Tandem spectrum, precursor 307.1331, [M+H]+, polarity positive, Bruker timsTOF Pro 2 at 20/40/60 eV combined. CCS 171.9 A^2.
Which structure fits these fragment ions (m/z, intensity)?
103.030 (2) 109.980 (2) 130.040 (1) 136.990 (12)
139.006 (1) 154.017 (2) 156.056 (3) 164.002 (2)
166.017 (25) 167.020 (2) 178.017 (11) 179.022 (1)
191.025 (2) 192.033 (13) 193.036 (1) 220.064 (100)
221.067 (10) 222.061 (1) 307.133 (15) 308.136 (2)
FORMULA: C15H19ClN4O
FRAGMENTS: 220.064 C11H11ClN3+, 192.033 C9H7ClN3+, 178.017 C8H5ClN3+, 166.017 C7H5ClN3+, 136.990 C6H2ClN2+
GROUPS: tertiary amine; nitrile; pyridine; morpholine; pyrrolidine; aryl chloride
SMILES: c1(Cl)cc(C#N)cnc1N1CCCC1CN1CCOCC1
